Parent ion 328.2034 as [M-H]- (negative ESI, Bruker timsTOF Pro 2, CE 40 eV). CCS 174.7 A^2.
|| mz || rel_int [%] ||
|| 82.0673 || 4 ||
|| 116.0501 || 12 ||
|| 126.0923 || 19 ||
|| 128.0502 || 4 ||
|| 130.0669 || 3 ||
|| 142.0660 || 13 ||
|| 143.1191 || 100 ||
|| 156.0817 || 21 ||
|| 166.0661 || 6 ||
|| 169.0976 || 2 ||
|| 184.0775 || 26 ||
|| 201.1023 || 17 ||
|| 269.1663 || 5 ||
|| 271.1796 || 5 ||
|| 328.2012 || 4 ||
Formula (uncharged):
C19H27N3O2
Top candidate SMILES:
CNC(=O)C(CC(C)C)NC(=O)CCCc1c[nH]c2ccccc12
What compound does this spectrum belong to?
2-[4-(1H-indol-3-yl)butanamido]-N,4-dimethylpentanamide
